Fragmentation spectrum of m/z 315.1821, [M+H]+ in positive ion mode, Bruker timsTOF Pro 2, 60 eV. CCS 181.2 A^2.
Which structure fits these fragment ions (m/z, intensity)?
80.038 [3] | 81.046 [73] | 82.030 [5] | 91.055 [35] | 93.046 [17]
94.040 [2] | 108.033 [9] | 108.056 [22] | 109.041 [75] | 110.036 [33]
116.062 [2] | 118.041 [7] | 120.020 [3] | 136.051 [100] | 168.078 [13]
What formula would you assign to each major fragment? 136.051 C6H6N3O+, 109.041 C5H5N2O+, 81.046 C4H5N2+. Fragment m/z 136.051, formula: C6H6N3O+. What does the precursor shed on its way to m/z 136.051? C11H17NO. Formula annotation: C17H22N4O2. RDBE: 9. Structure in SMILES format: c1(NC(=O)N2CC(C)C2c2ccccc2)cnn(CCOC)c1. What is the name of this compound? N-[1-(2-methoxyethyl)-1H-pyrazol-4-yl]-3-methyl-2-phenylazetidine-1-carboxamide.
